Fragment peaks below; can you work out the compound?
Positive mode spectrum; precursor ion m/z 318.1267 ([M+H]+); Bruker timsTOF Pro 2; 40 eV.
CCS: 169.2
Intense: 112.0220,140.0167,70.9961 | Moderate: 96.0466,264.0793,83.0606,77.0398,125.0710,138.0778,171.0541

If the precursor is [M+H]+, then M = 318.1267 - 1.0073 = 317.1194 Da.
There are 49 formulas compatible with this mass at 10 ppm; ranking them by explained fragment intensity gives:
C16H19N3O2S -1.2 ppm, 100%
C9H16FN9OS +3.7 ppm, 100%
C12H15N9S +7.3 ppm, 100%
C11H20ClN7S +1.5 ppm, 97%
Coverage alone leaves C16H19N3O2S and C12H15N9S tied. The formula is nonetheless C16H19N3O2S (-1.2 ppm, RDBE 9).
Taking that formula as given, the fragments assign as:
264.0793 C12H14N3O2S+, loss of C4H6
171.0541 C10H7N2O+, loss of C6H13NOS
140.0167 C6H6NOS+, loss of C10H14N2O
138.0778 C7H10N2O+, loss of C9H10NOS
125.0710 C6H9N2O+, loss of C10H11NOS
112.0220 C5H6NS+, loss of C11H14N2O2
77.0398 C6H5+, loss of C10H15N3O2S
Pretty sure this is Cc1nc(CC(=O)NCc2ccnc(OCC3CC3)c2)cs1 - formula checks out as C16H19N3O2S.
